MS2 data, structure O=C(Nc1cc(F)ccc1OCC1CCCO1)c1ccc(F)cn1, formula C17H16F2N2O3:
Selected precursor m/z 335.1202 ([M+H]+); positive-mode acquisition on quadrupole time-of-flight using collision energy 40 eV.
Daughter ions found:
[96.025 (100)(C5H3FN+) 233.052 (60)(C12H7F2N2O+) 85.065 (55)(C5H9O+) 124.020 (41)(C6H3FNO+) 67.054 (33)(C5H7+) 65.039 (5) 76.018 (4)(C5H2N+) 194.096 (3) 138.034 (2)]
CCS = 171.3
